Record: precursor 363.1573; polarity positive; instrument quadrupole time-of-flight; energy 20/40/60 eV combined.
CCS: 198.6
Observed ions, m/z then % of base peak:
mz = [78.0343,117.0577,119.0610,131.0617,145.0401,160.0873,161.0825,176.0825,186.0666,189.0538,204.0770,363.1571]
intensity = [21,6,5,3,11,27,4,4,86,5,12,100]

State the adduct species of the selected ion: [M+H]+. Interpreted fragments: 186.0666 C10H8N3O+, 160.0873 C9H10N3+, 78.0343 C5H4N+. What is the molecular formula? C19H18N6O2. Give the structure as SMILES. Cc1c(C(=O)Nc2ccc3oc(N(C)C)nc3c2)cnn1-c1ccccn1.
